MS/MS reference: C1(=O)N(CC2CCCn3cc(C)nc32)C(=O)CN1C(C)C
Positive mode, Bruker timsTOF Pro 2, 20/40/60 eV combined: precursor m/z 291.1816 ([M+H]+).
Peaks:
95.061 6 C5H7N2+
108.071 3
109.076 2 C6H9N2+
121.076 3 C7H9N2+
133.077 6 C8H9N2+
134.084 6 C8H10N2+
135.092 38 C8H11N2+
149.108 70 C9H13N2+
192.114 5 C10H14N3O+
249.135 4 C12H17N4O2+
291.182 100 C15H23N4O2+
